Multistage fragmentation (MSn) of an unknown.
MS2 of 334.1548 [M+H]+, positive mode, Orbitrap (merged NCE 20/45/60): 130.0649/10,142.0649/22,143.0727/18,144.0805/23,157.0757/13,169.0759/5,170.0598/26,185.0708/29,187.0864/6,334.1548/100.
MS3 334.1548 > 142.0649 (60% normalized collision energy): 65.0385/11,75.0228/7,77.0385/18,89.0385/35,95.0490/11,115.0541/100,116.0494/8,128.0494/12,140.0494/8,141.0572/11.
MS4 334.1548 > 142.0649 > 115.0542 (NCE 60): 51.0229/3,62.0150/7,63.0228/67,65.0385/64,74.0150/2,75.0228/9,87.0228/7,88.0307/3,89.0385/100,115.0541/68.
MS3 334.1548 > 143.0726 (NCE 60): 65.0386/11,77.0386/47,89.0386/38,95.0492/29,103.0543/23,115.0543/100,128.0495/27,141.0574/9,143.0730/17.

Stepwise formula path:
C20H20N3O2+ -(C10H12N2O2)-> C10H8N+ -(CHN)-> C9H7+
C20H20N3O2+ -(C10H11N2O2)-> C10H9N+
Question: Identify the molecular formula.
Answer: C20H19N3O2
Question: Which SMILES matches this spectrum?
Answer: CCOc1ccccc1C=NNC(=O)c1cc2ccccc2nc1C
